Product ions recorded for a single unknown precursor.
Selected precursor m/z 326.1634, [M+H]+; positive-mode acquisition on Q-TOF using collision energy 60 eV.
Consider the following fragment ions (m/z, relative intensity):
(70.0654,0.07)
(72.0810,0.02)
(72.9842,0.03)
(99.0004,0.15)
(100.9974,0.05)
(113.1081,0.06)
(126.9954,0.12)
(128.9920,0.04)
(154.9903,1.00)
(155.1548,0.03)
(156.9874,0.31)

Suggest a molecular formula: C16H24ClN3O2
Top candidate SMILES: CN1CCN(CC(C)CNC(=O)c2ccc(Cl)cc2O)CC1
Any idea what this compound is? 4-chloro-2-hydroxy-N-[2-methyl-3-(4-methylpiperazin-1-yl)propyl]benzamide
